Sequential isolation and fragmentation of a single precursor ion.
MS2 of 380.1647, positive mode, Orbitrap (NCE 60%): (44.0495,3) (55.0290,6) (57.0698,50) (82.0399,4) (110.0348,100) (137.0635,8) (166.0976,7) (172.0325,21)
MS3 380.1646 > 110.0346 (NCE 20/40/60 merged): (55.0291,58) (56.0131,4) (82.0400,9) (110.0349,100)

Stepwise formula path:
C18H24ClFN5O+ -(C14H20ClFN2)-> C4H4N3O+
ADDUCT: [M+H]+
FORMULA: C18H23ClFN5O
SMILES: CC(C)Cn1cc(NC(=O)N2CCN(c3ccc(F)cc3Cl)CC2)cn1
